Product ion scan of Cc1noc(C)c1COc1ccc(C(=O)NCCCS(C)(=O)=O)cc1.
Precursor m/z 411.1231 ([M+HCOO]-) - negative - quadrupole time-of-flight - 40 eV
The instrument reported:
peak 63.9620 0.07
peak 78.9853 0.68
peak 92.0259 0.04
peak 93.0341 0.02
peak 120.0221 0.36
peak 148.0405 0.77
peak 149.0482 0.53
peak 158.0613 0.03
peak 162.0560 0.48
peak 176.0710 0.11
peak 255.0571 0.06
peak 256.0648 1.00
peak 365.1174 0.03
Collision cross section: 202.8
